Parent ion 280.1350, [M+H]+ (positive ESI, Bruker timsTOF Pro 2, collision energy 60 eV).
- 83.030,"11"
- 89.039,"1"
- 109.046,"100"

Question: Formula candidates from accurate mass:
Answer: C15H18FNO3 (+2.3 ppm), C8H21N7S2 (-8.1 ppm), C13H18ClN5 (+9.5 ppm), C12H22FNO3S (-9.7 ppm); 18 CHNOPSFCl formulas within 10 ppm
Question: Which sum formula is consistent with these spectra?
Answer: C15H18FNO3
Question: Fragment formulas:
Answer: 109.046 C7H6F+
Question: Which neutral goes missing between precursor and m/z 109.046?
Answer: C8H13NO3
Question: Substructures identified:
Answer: carboxylic acid; amide; benzene ring; aryl fluoride
Question: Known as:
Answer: 2-{N-cyclopropyl-2-[(2-fluorophenyl)methyl]propanamido}acetic acid
Question: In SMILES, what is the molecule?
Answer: CC(Cc1ccccc1F)C(=O)N(CC(=O)O)C1CC1
